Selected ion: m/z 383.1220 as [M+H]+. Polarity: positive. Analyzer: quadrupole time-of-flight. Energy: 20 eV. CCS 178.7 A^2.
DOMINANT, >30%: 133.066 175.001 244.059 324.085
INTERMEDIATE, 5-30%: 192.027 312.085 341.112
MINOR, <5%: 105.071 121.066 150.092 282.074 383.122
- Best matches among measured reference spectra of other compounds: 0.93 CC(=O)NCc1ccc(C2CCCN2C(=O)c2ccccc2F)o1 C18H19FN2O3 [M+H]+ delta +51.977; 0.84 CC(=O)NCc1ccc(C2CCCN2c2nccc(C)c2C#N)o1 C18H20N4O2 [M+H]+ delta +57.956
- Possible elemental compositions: C12H21F2N6O2PS (-1.3 ppm), C18H17F3N2O4 (+1.8 ppm), C11H22F4N4O2S2 (+7.0 ppm), C21H19ClF4 (+9.4 ppm); 151 CHNOPSFCl formulas within 10 ppm
- what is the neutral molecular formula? C18H17F3N2O4
- Major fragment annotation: 341.112 C16H16F3N2O3+, 324.085 C16H13F3NO3+, 312.085 C15H13F3NO3+, 244.059 C11H9F3NO2+, 175.001 C7H2F3O2+
- Can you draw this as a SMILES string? CC(=O)NCc1ccc(C2CCCN2C(=O)c2cc(F)c(F)c(O)c2F)o1
